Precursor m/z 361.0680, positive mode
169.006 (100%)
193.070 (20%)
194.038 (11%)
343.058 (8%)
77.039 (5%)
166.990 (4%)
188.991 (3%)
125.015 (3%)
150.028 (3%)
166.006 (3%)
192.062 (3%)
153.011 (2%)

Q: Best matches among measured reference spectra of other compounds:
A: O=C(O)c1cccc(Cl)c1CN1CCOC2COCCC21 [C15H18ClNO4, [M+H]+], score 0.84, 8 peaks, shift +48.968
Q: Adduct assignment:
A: [M+H]+
Q: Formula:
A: C14H12ClF3N4O2
Q: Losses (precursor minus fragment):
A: H2O (water) to 343.058
Q: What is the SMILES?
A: O=C(O)c1cccc(Cl)c1CN1CCn2c(nnc2C(F)(F)F)C1
Q: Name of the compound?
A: 3-chloro-2-{[3-(trifluoromethyl)-5H,6H,7H,8H-[1,2,4]triazolo[4,3-a]pyrazin-7-yl]methyl}benzoic acid
Q: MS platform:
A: Bruker timsTOF Pro 2
Q: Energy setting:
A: 40 eV
Q: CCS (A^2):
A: 170.6
